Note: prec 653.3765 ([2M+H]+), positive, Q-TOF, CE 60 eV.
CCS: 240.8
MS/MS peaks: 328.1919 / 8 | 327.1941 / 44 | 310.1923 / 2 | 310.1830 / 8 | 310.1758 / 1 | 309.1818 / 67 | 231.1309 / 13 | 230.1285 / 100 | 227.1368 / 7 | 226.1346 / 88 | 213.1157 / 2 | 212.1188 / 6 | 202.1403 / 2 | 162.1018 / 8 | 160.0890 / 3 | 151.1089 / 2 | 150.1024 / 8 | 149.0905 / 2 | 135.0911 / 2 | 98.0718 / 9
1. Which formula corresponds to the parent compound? C17H22N6O
2. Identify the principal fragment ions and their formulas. 327.1941 C17H23N6O+; 309.1818 C17H21N6+; 230.1285 C13H16N3O+; 226.1346 C14H16N3+; 212.1188 C13H14N3+; 162.1018 C9H12N3+; 150.1024 C8H12N3+; 98.0718 C4H8N3+
3. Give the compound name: 2-{3-hydroxy-3-[(4-methyl-4H-1,2,4-triazol-3-yl)methyl]piperidin-1-yl}-4,6-dimethylpyridine-3-carbonitrile
4. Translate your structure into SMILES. Cc1cc(C)c(C#N)c(N2CCCC(O)(Cc3nncn3C)C2)n1
